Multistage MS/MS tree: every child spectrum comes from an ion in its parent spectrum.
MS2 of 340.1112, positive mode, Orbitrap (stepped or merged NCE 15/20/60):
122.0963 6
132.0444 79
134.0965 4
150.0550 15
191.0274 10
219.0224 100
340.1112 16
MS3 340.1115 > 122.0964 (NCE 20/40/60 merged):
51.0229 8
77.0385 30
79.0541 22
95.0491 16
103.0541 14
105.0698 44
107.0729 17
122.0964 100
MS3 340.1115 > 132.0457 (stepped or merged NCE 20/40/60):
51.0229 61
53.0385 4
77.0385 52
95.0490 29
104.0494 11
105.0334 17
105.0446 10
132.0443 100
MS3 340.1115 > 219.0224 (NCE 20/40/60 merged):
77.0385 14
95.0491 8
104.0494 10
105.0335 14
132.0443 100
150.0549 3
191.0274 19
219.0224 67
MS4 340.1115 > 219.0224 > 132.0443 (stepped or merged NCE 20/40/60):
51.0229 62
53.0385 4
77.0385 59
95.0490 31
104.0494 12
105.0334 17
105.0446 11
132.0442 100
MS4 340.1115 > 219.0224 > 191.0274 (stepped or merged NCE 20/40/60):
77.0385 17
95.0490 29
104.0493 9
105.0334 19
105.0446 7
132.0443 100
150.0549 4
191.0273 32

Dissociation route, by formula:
C18H18N3O2S+ -(C10H6N2O2S)-> C8H12N+
C18H18N3O2S+ -(C8H11N)-> C10H7N2O2S+ -(C2HNOS)-> C8H6NO+
C18H18N3O2S+ -(C8H11N)-> C10H7N2O2S+ -(CO)-> C9H7N2OS+
ADDUCT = [M+H]+
FORMULA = C18H17N3O2S
SMILES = Cc1cccc(C)c1NC(=O)CSc1nc(=O)c2ccccc2[nH]1
